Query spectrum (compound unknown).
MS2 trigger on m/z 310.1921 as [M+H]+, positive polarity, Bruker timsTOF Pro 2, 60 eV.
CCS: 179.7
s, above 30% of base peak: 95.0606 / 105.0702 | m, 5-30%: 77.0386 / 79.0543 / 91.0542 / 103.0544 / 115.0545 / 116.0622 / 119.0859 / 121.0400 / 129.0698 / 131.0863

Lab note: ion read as [M+H]+, so M = 310.1921 - 1.0073 = 309.1848 Da.
We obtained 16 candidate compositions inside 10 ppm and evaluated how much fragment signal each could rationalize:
C16H24FN3O2 -1.4 ppm, 100%
C19H23N3O +2.3 ppm, 100%
C17H28NO2P -3.0 ppm, 76%
C12H20FN9 +7.3 ppm, 91%
C16H27N3OS -8.6 ppm, 100%
Coverage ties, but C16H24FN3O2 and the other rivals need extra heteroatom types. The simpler C19H23N3O is right (+2.3 ppm; RDBE 10).
The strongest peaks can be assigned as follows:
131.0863 C10H11+, loss of C9H13N3O
121.0400 C6H5N2O+, loss of C13H19N
105.0702 C8H9+, loss of C11H15N3O
95.0606 C5H7N2+, loss of C14H17NO
91.0542 C7H7+, loss of C12H17N3O; benzyl/tropylium
So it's Cc1cccc(C2CCCCCN2C(=O)Nc2ccncc2)c1, which fits C19H23N3O.
